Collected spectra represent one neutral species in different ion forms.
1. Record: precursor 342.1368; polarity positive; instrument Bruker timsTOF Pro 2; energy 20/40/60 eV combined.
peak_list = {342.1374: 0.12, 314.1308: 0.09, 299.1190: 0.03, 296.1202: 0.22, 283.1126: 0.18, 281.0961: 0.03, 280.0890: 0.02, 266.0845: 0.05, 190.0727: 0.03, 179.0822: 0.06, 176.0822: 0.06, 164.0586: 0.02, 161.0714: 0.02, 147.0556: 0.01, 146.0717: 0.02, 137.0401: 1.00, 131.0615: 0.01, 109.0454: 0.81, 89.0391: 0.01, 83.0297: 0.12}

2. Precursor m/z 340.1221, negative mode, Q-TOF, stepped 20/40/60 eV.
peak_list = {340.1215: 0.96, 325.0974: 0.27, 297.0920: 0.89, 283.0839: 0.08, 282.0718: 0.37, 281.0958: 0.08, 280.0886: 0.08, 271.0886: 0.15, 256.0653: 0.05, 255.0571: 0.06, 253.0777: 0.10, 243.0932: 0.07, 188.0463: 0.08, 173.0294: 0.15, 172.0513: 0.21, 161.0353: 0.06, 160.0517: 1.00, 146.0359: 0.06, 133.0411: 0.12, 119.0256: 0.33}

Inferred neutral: 341.1295 from 342.1368 as [M+H]+; 341.1294 from 340.1221 as [M-H]-
1. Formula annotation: C17H16FN5O2
2. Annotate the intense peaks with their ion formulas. from the [M+H]+ precursor, 266.0845 C14H9FN5+, 137.0401 C8H6FO+, 109.0454 C7H6F+
3. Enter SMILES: COc1ccc(NC(=O)c2cc(F)ccc2C)cc1-n1nnnc1C
